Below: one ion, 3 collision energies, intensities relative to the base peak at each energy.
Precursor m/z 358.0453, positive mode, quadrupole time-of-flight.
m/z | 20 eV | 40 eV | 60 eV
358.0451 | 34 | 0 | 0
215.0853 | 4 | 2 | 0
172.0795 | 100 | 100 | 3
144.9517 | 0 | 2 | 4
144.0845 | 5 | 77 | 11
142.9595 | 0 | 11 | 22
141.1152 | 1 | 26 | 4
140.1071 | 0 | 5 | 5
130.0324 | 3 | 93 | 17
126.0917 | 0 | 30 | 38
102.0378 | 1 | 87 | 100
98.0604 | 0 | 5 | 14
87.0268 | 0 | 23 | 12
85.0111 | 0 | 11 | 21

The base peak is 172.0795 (C8H14NOS+) when the collision energy is low and 102.0378 (C4H8NS+) when it is high.
1. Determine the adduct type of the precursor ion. [M+H]+
2. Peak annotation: 172.0795 C8H14NOS+; 144.0845 C7H14NS+; 141.1152 C8H15NO+; 130.0324 C5H8NOS+; 126.0917 C7H12NO+; 102.0378 C4H8NS+; 98.0604 C5H8NO+; 87.0268 C4H7S+
3. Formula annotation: C14H16ClN3O2S2
4. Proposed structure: CC(C)N1CCCC(Sc2nnc(-c3ccc(Cl)s3)o2)C1=O
